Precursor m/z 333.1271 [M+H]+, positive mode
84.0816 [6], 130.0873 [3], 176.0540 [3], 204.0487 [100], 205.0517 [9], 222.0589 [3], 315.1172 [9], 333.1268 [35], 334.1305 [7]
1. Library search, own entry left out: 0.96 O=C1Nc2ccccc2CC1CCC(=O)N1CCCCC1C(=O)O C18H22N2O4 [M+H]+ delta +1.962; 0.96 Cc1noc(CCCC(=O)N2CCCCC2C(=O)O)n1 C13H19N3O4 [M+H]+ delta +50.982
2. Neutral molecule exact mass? 332.1195
3. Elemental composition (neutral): C17H20N2O3S
4. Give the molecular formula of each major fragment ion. 315.1172 C17H19N2O2S+, 204.0487 C11H10NOS+, 84.0816 C5H10N+
5. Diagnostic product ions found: 84.0816 = tetrahydropyridinium (piperidine type)
6. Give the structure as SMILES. O=C(O)C1CCCCN1C(=O)CCCc1nc2ccccc2s1
7. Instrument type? Bruker timsTOF Pro 2
8. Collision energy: 20 eV
9. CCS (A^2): 175.6
